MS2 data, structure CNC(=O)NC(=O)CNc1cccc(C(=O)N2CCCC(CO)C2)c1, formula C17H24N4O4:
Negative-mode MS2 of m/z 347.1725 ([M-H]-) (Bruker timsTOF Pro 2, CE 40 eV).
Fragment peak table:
mz_array = [104.0500, 105.0348, 120.0451, 132.0439, 177.0640, 177.0666, 192.0778, 203.1199, 215.1177, 217.1310, 217.1351, 247.1444, 272.1409, 273.1237, 290.1544, 291.1497];
intensity_array = [11, 4, 22, 28, 6, 5, 8, 19, 31, 18, 19, 7, 5, 67, 100, 4];
